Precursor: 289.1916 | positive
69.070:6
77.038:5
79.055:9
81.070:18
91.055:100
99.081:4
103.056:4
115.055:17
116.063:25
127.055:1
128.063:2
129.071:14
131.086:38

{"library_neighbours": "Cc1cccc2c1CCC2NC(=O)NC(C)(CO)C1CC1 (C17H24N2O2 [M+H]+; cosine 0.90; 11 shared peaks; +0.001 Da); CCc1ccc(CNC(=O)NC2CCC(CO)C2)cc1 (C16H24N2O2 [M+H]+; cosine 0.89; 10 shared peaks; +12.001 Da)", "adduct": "[M+H]+", "neutral_mass": "288.1838", "formula": "C17H24N2O2", "diagnostic_ions": "91.055 = benzyl/tropylium, 77.038 = phenyl", "smiles": "CC(NC(=O)NC1(C)Cc2ccccc2C1)C1CCOC1", "instrument": "Bruker timsTOF Pro 2", "collision_energy": "60 eV", "ccs": "164.6"}
